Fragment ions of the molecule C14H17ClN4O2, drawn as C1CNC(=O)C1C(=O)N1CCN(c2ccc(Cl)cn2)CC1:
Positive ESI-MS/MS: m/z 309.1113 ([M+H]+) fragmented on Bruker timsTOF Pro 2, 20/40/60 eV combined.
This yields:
over 30%: 198.0802 [C9H13ClN3+], 155.0378 [C7H8ClN2+]
5 to 30%: 309.1121 [C14H18ClN4O2+], 111.9955 [C5H3ClN+]
up to 5%: 112.0396 [C5H6NO2+], 181.0535 [C9H10ClN2+], 111.0558 [C5H7N2O+], 155.0822 [C7H11N2O2+], 119.0610 [C7H7N2+], 129.0222 [C5H6ClN2+]
